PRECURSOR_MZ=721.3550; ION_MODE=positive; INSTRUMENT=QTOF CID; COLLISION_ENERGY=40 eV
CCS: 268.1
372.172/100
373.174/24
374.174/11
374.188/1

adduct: [2M+Na]+
formula: C18H27N3O2S
fragments: 372.172 C18H27N3NaO2S+
